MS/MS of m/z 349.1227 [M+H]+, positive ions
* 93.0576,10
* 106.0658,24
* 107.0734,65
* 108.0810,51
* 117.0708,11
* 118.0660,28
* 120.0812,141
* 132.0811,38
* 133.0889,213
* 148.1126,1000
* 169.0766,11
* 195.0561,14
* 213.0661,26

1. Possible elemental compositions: C14H21FN2O5S (-0.3 ppm), C20H19F3S (-1.5 ppm), C17H20N2O4S (+3.0 ppm), C14H21F5O2S (-8.1 ppm); 95 CHNOPSFCl formulas within 10 ppm
2. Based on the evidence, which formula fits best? C17H20N2O4S
3. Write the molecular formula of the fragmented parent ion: C17H21N2O4S+
4. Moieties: carboxylic acid, aniline nitrogen, sulfonamide, benzene ring, pyridine
5. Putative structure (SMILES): CC(C)(C)c1ccc(N(C)S(=O)(=O)c2cc(C(=O)O)ccn2)cc1
6. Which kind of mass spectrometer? Bruker timsTOF Pro 2
7. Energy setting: 60 eV
8. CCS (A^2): 185.4
